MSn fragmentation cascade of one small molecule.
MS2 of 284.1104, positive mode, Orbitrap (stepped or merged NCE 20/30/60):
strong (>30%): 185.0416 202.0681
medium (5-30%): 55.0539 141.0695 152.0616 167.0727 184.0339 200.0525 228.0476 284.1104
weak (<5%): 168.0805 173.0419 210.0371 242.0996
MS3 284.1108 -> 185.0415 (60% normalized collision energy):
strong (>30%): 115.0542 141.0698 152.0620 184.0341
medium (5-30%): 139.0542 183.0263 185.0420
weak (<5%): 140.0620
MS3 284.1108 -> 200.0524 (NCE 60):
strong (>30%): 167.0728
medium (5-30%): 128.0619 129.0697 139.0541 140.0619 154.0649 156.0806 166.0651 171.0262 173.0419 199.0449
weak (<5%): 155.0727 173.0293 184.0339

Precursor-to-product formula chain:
C17H18NOS+ -(C5H9NO)-> C12H9S+
C17H18NOS+ -(C5H8O)-> C12H10NS+
Question: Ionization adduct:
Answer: [M+H-H2O]+
Question: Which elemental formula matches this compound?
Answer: C17H19NO2S
Question: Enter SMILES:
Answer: O=C(CC1CC1)NCC(O)c1ccc(-c2cccs2)cc1
